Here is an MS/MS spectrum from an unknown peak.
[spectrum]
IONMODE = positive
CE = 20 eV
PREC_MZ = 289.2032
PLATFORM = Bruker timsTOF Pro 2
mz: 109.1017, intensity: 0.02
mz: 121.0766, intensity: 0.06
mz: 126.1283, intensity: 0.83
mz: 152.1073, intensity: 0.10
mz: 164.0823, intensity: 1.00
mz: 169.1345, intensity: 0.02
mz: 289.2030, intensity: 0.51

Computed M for [M+H]+: 289.2032 - 1.0073 = 288.1959
Formula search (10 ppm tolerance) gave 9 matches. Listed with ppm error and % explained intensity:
C13H25FN4O2 -0.8 ppm, 48%
C14H29N2O2P -2.6 ppm, 48%
C16H24N4O +3.2 ppm, 100%
C9H21FN10 +8.5 ppm, 45%
C13H28N4OS -8.5 ppm, 48%
Since C16H24N4O explains more fragment intensity than any rival, it was chosen (+3.2 ppm, RDBE 7).
Fragments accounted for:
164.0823 C8H10N3O+, loss of C8H15N
152.1073 C9H14NO+, loss of C7H11N3
126.1283 C8H16N+, loss of C8H9N3O
121.0766 C7H9N2+, loss of C9H16N2O
Structural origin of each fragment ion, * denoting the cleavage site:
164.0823 *C(=O)NCCc1nccnc1C
152.1073 *C(=O)N1CC2CCCCC2C1
126.1283 *N1CC2CCCCC2C1
121.0766 *CCc1nccnc1C
Note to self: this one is Cc1nccnc1CCNC(=O)N1CC2CCCCC2C1, C16H24N4O.
